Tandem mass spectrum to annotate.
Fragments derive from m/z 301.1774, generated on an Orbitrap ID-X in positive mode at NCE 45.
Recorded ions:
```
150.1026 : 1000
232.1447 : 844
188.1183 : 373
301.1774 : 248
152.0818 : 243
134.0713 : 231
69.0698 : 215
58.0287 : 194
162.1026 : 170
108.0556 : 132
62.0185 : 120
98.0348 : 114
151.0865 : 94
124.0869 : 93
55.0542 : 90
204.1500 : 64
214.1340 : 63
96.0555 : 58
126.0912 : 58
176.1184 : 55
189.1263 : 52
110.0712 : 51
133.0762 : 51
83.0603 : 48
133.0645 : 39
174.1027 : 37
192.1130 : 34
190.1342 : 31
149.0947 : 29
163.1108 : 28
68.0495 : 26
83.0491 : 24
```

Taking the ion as [M+H]+, the neutral mass is 301.1774 - 1.0073 = 300.1701 Da.
9 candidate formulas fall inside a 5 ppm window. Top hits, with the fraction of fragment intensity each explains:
C7H22ClFN10 -0.1 ppm, 45%
C15H20N6O +0.9 ppm, 97%
C12H21FN6O2 -2.9 ppm, 89%
C13H25N4O2P -4.6 ppm, 69%
The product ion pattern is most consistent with C15H20N6O (mass error +0.9 ppm, RDBE 9).
Candidate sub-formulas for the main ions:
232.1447 C13H18N3O+, loss of C2H3N3
188.1183 C11H14N3+, loss of C4H7N3O
152.0818 C7H10N3O+, loss of C8H11N3
150.1026 C8H12N3+, loss of C7H9N3O
134.0713 C7H8N3+, loss of C8H13N3O
69.0698 C5H9+, loss of C10H12N6O
58.0287 C2H4NO+, loss of C13H17N5
Candidate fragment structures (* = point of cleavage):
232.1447 *C1CCC(CNc2cc(C)nc(C3CC3)n2)O1
188.1183 *CC(*)CNc1cc(C)nc(C2CC2)n1
152.0818 *CC1CCC(c2ncn[nH]2)O1
150.1026 *Nc1cc(C)nc(C2CC2)n1
It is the C15H20N6O compound drawn as Cc1cc(NCC2CCC(c3ncn[nH]3)O2)nc(C2CC2)n1.
